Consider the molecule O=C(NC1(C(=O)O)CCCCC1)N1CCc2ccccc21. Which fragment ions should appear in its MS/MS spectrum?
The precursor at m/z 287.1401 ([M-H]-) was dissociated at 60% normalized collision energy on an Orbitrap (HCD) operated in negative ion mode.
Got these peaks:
# Mass	Abund	Ion
116.0500	100	C8H6N-
41.9981	74	CNO-
118.0657	60	C8H8N-
125.0602	36	C7H9O2-
80.0503	5	C5H6N-
